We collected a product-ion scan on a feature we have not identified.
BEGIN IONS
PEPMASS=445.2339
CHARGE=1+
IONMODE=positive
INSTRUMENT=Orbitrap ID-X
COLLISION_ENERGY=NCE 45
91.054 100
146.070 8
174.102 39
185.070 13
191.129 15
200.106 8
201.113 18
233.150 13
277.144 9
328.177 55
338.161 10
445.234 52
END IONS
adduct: [M+H]+
fragments: 338.161 C18H20N5O2+, 328.177 C17H22N5O2+, 277.144 C17H17N4+, 201.113 C11H13N4+, 185.070 C11H9N2O+, 174.102 C10H12N3+, 146.070 C8H8N3+, 91.054 C7H7+
diagnostic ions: 91.054 = benzyl/tropylium
formula: C25H28N6O2
class: Organoheterocyclic compounds > Piperidines
smiles: c1cccc(CNC2=Nc3ncccc3NC23CCCN(C(=O)Cc2c(C)noc2C)C3)c1
